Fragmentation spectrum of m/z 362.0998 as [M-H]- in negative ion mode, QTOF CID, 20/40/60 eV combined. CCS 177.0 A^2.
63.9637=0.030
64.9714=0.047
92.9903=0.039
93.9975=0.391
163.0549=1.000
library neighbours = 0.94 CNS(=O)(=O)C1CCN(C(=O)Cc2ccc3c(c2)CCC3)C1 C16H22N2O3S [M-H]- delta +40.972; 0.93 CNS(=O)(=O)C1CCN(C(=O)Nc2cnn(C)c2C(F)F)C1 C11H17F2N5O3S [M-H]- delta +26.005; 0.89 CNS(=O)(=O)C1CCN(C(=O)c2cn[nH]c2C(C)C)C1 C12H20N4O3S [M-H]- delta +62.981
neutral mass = 363.1064
candidate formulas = C14H19F2N3O4S (+1.8 ppm), C17H18F5NS (-2.6 ppm), C14H22NO8P (-3.4 ppm), C12H18F5N3O2S (+8.5 ppm), C12H27ClNO5PS (+9.6 ppm); 107 CHNOPSFCl formulas within 10 ppm
formula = C14H19F2N3O4S
precursor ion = C14H18F2N3O4S-
fragments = 163.0549 C5H11N2O2S-, 93.9975 CH4NO2S-, 64.9714 HO2S-, 63.9637 O2S-
groups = sulfonamide; urea; benzene ring; pyrrolidine
smiles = N(C)S(=O)(=O)C1CCN(C(=O)NCc2ccc(OC(F)F)cc2)C1
